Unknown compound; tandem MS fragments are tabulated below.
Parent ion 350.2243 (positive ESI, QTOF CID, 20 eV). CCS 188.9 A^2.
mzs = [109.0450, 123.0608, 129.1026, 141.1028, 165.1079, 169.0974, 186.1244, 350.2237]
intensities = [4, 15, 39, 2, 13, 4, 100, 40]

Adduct [M+H]+ -> M = 350.2243 - 1.0073 = 349.2170 Da
Candidates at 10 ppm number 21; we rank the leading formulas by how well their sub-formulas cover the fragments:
C19H28FN3O2 +1.3 ppm, 100%
C11H27N9O4 -4.5 ppm, 89%
C16H29F2N3O3 -1.9 ppm, 82%
Assigning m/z 109.0450 as C7H6F+ works for C19H28FN3O2; the same peak has no subformula in C11H27N9O4.
Top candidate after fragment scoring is C19H28FN3O2 at +1.3 ppm with RDBE 7.
Can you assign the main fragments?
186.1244 C8H16N3O2+, loss of C11H13F
165.1079 C11H14F+, loss of C8H15N3O2
129.1026 C6H13N2O+, loss of C13H16FNO
123.0608 C8H8F+, loss of C11H21N3O2
109.0450 C7H6F+, loss of C12H23N3O2; fluorobenzyl
Portions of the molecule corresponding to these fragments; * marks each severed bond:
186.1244 *NCC(=O)NC1CCCCNC1=O
165.1079 *C(c1cccc(F)c1)C(C)(C)C
129.1026 *NC1CCCCNC1=O
109.0450 *C(*)c1cccc(F)c1
Answer: C19H28FN3O2, CC(C)(C)C(NCC(=O)NC1CCCCNC1=O)c1cccc(F)c1
